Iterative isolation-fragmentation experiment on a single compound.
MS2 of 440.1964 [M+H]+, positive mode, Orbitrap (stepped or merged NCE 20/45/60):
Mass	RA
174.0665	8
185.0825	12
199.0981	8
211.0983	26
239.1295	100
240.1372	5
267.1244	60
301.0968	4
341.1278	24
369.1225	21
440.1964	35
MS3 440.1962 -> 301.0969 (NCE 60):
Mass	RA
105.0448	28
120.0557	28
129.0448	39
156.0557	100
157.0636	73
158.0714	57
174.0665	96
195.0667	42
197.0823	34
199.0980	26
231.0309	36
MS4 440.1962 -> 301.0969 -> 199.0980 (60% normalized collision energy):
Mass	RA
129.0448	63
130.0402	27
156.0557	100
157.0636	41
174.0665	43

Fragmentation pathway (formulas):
C22H27ClN7O+ -(C8H13NO)-> C14H14ClN6+ -(C3H3ClN2)-> C11H11N4+
Question: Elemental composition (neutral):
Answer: C22H26ClN7O
Question: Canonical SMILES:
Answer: O=C(C1CCCN(c2ccc3[nH]c(C4(n5cc(Cl)cn5)CC4)nc3n2)C1)N1CCCC1
